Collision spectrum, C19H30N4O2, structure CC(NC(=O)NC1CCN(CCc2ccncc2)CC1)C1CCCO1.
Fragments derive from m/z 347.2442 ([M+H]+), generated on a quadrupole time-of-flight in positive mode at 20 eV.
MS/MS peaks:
MEDIUM: [113.1077 [C6H13N2+]; 211.1441 [C11H19N2O2+]; 232.1449 [C13H18N3O+]]
LARGE: [254.1869 [C13H24N3O2+]; 347.2446 [C19H31N4O2+]]
CCS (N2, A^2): 184.0
